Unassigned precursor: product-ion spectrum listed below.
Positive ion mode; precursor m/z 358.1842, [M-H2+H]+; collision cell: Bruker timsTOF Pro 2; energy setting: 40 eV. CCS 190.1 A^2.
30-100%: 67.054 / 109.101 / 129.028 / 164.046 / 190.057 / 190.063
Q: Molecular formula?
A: C16H24F3N5O
Q: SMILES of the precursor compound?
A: CC1(C)CCCN(C(=O)NCCNc2nccc(C(F)(F)F)n2)CC1
